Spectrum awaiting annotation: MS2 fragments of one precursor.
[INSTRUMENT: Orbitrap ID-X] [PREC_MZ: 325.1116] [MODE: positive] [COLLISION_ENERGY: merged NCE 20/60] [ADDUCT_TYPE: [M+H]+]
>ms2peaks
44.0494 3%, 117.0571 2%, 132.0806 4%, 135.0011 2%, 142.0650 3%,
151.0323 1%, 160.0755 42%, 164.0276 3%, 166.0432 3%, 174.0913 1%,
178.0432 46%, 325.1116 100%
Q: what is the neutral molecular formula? C17H16N4OS. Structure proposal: O=c1cccc2n1CC1CC2CN(c2ncnc3ccsc23)C1. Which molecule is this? 11-{thieno[3,2-d]pyrimidin-4-yl}-7,11-diazatricyclo[7.3.1.0^{2,7}]trideca-2,4-dien-6-one.
